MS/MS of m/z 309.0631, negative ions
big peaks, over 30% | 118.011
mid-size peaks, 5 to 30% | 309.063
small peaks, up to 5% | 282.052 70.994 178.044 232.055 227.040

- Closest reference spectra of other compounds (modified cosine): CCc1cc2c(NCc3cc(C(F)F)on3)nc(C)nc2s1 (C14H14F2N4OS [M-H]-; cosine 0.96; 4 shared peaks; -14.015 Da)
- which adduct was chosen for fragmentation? [M-H]-
- Candidate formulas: C11H15FO9 (+1.2 ppm), C13H12F2N4OS (+1.3 ppm), C11H18O8S (-6.0 ppm), C15H10F4N2O (-8.2 ppm); 65 CHNOPSFCl formulas within 10 ppm
- Which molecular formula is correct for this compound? C13H12F2N4OS
- Assign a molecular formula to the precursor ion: C13H11F2N4OS-
- Give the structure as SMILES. CCc1nc(NCc2cc(C(F)F)on2)c2ccsc2n1
- Best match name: N-{[5-(difluoromethyl)-1,2-oxazol-3-yl]methyl}-2-ethylthieno[2,3-d]pyrimidin-4-amine
- Which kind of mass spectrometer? Bruker timsTOF Pro 2
- CE: 20/40/60 eV combined
- Collision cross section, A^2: 169.1
